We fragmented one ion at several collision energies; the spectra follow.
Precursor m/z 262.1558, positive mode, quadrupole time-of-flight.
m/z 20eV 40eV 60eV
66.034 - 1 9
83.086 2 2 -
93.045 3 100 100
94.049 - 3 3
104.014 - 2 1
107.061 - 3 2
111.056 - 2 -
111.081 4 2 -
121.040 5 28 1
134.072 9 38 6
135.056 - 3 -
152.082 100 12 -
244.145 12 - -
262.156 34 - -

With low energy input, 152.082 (C7H10N3O+) is the prominent product ion; with high energy input, 93.045 (C5H5N2+) is.
Precursor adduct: [M+H]+
Fragment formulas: 244.145 C14H18N3O+, 152.082 C7H10N3O+, 134.072 C7H8N3+, 121.040 C6H5N2O+, 93.045 C5H5N2+
What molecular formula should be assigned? C14H19N3O2
Compound: N-methyl-6-[(1R,2R)-2-propylcyclopropaneamido]pyridine-2-carboxamide
Candidate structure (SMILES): CCCC1CC1C(=O)Nc1cccc(C(=O)NC)n1
